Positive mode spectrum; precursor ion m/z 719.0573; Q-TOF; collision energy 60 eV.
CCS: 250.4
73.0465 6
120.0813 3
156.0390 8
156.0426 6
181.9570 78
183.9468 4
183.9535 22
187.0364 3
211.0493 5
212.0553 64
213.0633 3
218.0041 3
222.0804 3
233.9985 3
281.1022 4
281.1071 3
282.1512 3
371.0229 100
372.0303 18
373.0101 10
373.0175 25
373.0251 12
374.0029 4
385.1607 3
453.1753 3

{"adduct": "[2M+Na]+", "neutral_mass": "348.0335", "formula": "C16H13ClN2O3S", "rdbe": "11", "smiles": "COc1ccc(-c2nc(CS(=O)c3cccc(Cl)c3)no2)cc1"}
